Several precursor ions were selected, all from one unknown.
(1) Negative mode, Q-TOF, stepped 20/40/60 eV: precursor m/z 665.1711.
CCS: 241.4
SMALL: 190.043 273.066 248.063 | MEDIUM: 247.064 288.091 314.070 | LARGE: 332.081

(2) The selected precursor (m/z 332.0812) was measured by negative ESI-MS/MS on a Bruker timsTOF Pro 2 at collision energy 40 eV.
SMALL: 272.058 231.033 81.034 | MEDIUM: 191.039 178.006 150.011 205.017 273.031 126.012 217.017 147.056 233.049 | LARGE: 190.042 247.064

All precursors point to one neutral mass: 333.0892 from 665.1711 as [2M-H]-, 333.0885 from 332.0812 as [M-H]-.
Q: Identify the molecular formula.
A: C16H16ClN3O3
Q: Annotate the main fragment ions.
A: from the [2M-H]- precursor, 332.081 C16H15ClN3O3-, 314.070 C16H13ClN3O2-, 288.091 C15H15ClN3O-
Q: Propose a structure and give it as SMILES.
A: Cc1nn(-c2ccc(Cl)cc2)cc1C(=O)N(CC(=O)O)C1CC1
